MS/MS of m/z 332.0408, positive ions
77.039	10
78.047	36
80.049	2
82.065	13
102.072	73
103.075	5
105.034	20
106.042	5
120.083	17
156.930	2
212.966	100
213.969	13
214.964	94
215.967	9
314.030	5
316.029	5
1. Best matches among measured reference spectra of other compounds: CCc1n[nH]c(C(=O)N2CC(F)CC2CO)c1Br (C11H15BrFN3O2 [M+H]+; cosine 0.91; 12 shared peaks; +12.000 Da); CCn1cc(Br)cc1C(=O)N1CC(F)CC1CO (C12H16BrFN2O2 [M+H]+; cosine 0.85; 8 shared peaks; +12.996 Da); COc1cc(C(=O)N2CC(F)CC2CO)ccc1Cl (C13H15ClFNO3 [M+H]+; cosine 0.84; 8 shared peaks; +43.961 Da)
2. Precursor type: [M+H]+
3. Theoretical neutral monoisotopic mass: 331.0332
4. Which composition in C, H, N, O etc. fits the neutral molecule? C12H15BrFN3O2
5. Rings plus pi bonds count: 6
6. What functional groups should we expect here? amide, alcohol, pyrrolidine, pyrazole, aryl bromide
7. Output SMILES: C1C(F)CN(C(=O)c2[nH]nc(C3CC3)c2Br)C1CO
8. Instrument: Bruker timsTOF Pro 2
9. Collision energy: 40 eV
10. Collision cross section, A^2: 163.9
